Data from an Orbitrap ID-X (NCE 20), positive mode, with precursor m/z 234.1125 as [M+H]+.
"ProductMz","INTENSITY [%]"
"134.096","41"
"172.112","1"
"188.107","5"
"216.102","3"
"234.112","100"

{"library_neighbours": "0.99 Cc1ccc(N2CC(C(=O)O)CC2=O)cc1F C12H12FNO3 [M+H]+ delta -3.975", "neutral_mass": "233.1052", "candidate_formulas": "C13H15NO3 (+0.1 ppm), C6H15N7OS (-2.8 ppm), C8H16ClN5O (+3.8 ppm), C7H16N5O2P (+4.6 ppm), C10H16FNO4 (-4.8 ppm); 6 CHNOPSFCl formulas within 5 ppm", "formula": "C13H15NO3", "fragments": "188.107 C12H14NO+, 134.096 C9H12N+", "smiles": "C1(C(=O)O)CC(=O)N(c2cccc(C)c2C)C1"}
